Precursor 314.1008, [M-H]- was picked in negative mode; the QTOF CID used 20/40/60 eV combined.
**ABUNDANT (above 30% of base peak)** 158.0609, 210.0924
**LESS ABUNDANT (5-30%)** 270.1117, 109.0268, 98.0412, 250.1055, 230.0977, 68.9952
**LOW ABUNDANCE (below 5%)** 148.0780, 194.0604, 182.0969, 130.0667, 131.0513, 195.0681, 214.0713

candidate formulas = C13H13N7O3 (+0.3 ppm), C15H16F3NO3 (-0.5 ppm), C12H26ClNO2S2 (-4.0 ppm), C10H20ClF2N5S (-4.8 ppm), C8H19F2N7S2 (-9.7 ppm); 46 CHNOPSFCl formulas within 10 ppm
formula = C15H16F3NO3
precursor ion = C15H15F3NO3-
neutral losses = CO2 (carbon dioxide) to 270.1117
name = 1-(2-ethylbenzoyl)-3-(trifluoromethyl)pyrrolidine-3-carboxylic acid
smiles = CCc1ccccc1C(=O)N1CCC(C(=O)O)(C(F)(F)F)C1
